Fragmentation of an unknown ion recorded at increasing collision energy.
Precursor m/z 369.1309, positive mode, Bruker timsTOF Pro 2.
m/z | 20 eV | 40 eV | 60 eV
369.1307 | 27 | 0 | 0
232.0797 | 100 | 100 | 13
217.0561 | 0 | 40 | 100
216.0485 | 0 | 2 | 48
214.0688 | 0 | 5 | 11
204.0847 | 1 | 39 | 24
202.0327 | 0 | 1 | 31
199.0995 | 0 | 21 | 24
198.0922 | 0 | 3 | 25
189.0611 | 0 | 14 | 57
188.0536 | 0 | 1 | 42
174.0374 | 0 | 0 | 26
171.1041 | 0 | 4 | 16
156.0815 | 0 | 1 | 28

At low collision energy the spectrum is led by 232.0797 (C13H14NOS+); at high energy, 217.0561 (C12H11NOS+) takes over.
Question: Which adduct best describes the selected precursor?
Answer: [M+H]+
Question: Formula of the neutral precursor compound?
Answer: C17H24N2O3S2
Question: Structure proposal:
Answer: Cc1sc(-n2c(C)ccc2C)c(C(=O)NCCCS(C)(=O)=O)c1C
Question: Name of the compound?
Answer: 2-(2,5-dimethyl-1H-pyrrol-1-yl)-N-(3-methanesulfonylpropyl)-4,5-dimethylthiophene-3-carboxamide
